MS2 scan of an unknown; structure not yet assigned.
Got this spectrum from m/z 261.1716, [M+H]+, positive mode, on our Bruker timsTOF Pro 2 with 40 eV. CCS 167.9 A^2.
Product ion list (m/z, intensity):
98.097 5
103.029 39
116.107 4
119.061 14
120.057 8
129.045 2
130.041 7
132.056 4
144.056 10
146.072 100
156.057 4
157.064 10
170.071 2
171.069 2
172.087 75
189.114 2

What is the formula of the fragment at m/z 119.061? C7H7N2+. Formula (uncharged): C14H20N4O. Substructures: alcohol; tertiary amine; aniline nitrogen; nitrile; pyridine; piperazine. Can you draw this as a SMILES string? C(CC)(CO)N1CCN(c2ccc(C#N)cn2)CC1.
